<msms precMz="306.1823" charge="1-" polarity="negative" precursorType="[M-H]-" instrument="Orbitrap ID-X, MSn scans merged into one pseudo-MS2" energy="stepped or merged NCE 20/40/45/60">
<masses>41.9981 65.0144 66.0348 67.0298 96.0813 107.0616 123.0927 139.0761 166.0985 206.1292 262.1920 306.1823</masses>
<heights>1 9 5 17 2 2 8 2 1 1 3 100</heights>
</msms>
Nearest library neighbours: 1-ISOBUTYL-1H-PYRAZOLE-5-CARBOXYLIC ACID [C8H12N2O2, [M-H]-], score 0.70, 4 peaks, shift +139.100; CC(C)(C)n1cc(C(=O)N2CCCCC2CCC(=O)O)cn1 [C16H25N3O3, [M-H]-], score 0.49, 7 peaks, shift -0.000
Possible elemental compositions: C16H25N3O3 (0.0 ppm), C14H27F2N3S (+0.7 ppm), C9H25N9OS (-2.3 ppm), C11H26ClN7O (+2.7 ppm), C9H22FN9O2 (+5.0 ppm); 7 CHNOPSFCl formulas within 5 ppm
Which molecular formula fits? C16H25N3O3
Annotated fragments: 123.0927 C7H11N2-; 67.0298 C3H3N2-; 65.0144 C3HN2-
Precursor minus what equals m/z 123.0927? C9H13NO3
Structural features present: carboxylic acid; amide; pyrazole
Deduced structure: CC(C)(C)n1cc(C(=O)NC2(C(=O)O)CCCCCC2)cn1
